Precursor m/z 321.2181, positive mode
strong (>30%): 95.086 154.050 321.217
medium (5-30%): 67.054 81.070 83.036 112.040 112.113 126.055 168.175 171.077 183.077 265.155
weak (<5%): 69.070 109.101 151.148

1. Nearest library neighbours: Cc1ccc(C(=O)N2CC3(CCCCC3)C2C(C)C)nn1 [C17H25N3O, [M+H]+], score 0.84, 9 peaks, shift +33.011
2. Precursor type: [M+H]+
3. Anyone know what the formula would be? C18H28N2O3
4. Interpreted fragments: 154.050 C7H8NO3+; 126.055 C6H8NO2+; 95.086 C7H11+
5. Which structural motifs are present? amide, methoxy
6. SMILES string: COc1cc(CCC(=O)N2CC3(CCCCC3)C2C(C)C)on1
7. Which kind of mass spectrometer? Bruker timsTOF Pro 2
8. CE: 20/40/60 eV combined
9. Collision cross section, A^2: 180.1
